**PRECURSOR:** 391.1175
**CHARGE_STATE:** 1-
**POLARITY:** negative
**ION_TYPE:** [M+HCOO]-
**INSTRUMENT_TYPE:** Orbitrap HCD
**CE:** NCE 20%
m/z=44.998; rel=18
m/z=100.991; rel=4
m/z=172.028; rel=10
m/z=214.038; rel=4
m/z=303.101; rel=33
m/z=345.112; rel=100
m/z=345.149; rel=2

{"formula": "C17H19ClN4O2", "smiles": "CC(=O)N1CCC(NC(=O)CCn2cc(Cl)cn2)c2ccccc21"}
